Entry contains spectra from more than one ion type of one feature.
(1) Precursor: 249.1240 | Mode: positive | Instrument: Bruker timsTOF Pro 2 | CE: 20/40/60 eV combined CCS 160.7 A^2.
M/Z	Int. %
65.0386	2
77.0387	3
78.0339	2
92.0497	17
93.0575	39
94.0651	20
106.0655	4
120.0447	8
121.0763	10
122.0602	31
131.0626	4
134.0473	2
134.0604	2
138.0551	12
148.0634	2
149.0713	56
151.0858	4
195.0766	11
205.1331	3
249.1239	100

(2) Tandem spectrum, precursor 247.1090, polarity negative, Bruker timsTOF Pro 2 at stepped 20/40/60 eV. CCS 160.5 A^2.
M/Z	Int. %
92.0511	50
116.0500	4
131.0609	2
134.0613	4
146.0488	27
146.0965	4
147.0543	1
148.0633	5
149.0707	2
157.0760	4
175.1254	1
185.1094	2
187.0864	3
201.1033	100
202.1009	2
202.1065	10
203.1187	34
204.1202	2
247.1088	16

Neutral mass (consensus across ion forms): 248.1167 from 249.1240 as [M+H]+; 248.1163 from 247.1090 as [M-H]-
1. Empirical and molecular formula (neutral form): C13H16N2O3
2. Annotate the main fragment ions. from the [M-H]- precursor, 203.1187 C12H15N2O-, 201.1033 C12H13N2O-, 148.0633 C8H8N2O-, 146.0488 C8H6N2O-, 92.0511 C6H6N-
3. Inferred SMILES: Cc1cncc(C(=O)N(CC(=O)O)CC2CC2)c1
